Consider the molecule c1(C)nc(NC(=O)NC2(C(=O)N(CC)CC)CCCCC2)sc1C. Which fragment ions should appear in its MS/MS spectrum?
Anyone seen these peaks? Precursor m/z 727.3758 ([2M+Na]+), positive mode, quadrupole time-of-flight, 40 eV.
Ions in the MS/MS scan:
151.0281;54, 221.1623;987 <C11H22N2NaO+>, 222.1616;24 <C12H20N3O+>, 247.1435;311, 303.0882;24 <C12H16N4NaO2S+>, 375.1826;999 <C17H28N4NaO2S+>
CCS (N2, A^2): 282.9
